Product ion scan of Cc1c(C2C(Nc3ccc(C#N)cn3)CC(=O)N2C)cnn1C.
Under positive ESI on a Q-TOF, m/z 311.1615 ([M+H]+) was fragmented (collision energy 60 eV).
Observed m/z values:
Strong (> 30 %)	109.077 [C6H9N2+] 130.041 [C7H4N3+] 103.029 [C6H3N2+] 156.056 [C9H6N3+] 133.077 [C8H9N2+]
Medium (5–30 %)	96.045 [C5H6NO+] 132.056 [C7H6N3+] 123.092 [C7H11N2+] 118.053 [C7H6N2+] 195.068 [C11H7N4+] 135.092 [C8H11N2+] 194.072 [C12H8N3+]
